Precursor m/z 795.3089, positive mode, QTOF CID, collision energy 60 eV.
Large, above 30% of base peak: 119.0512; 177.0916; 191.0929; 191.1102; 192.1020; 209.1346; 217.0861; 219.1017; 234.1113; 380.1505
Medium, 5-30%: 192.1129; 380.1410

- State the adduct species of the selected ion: [2M+H]+
- Best-fit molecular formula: C22H23NO6
- Assign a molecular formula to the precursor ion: C44H47N2O12+
- Top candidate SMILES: COc1cc2c(cc1OC)C(CC(=O)O)N(C(=O)C1Cc3ccccc3O1)CC2
